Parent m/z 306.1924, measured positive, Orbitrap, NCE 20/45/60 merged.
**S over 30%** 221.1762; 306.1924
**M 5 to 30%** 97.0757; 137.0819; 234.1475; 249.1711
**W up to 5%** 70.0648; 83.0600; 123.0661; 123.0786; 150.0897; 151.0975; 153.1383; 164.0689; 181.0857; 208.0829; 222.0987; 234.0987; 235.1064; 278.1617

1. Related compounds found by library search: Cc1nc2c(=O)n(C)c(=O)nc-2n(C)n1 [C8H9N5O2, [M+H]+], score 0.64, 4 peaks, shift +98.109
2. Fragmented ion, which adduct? [M+H]+
3. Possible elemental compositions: C15H23N5O2 (-0.2 ppm), C15H31NOS2 (+1.4 ppm), C10H24ClN9 (+2.6 ppm), C10H23F4N5O (+4.1 ppm), C14H27NO6 (+4.2 ppm); 6 CHNOPSFCl formulas within 5 ppm
4. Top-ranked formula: C15H23N5O2
5. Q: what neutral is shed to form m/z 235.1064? C5H11
6. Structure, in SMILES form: CCCCCN1CCCn2c1nc1c2c(=O)n(C)c(=O)n1C
